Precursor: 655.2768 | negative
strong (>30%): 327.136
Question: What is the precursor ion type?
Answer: [2M-H]-
Question: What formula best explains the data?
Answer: C18H20N2O4
Question: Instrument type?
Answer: Bruker timsTOF Pro 2
Question: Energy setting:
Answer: 20 eV
Question: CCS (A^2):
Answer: 239.9
